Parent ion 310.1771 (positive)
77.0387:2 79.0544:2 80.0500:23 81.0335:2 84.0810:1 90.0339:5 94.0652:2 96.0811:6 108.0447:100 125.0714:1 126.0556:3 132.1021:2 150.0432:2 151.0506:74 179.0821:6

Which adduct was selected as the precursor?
[M+H]+
Predicted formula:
C15H23N3O4
MS2 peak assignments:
179.0821 C9H11N2O2+, 151.0506 C7H7N2O2+, 108.0447 C6H6NO+, 96.0811 C6H10N+, 90.0339 C6H4N+, 80.0500 C5H6N+
Proposed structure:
CCOc1ccc(NC(=O)N2CC(CO)C(CO)C2)nc1C
Which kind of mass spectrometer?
Bruker timsTOF Pro 2
Which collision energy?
60 eV
CCS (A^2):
178.7
